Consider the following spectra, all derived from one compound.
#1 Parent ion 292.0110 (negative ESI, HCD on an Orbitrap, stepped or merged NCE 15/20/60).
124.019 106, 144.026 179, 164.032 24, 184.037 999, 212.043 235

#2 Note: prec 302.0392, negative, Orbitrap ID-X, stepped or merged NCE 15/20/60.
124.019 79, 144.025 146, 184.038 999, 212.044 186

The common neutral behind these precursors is 257.0416 from 292.0110 as [M+Cl]-; 257.0410 from 302.0392 as [M+HCOO]-.
- Elemental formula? C10H6F3N3O2
- Assign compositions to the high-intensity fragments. from the [M+HCOO]- precursor, 212.044 C9H5F3N3-
- SMILES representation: O=C(O)c1cn(-c2cccc(C(F)(F)F)c2)nn1
